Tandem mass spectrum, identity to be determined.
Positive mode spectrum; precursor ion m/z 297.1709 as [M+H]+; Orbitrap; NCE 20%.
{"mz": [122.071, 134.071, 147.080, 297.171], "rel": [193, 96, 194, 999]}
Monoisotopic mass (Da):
296.1637
Precursor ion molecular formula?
C17H21N4O+
Top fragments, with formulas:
147.080 C10H11O+, 134.071 C7H8N3+, 122.071 C6H8N3+
Identify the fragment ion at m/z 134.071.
C7H8N3+
To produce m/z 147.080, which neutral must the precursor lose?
C7H10N4
Formula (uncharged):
C17H20N4O
Compute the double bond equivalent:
10
Which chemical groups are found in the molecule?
amide, benzene ring, pyrimidine
Q: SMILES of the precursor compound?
CC(C)c1ccc(C(=O)N2CCc3nc(N)ncc3C2)cc1
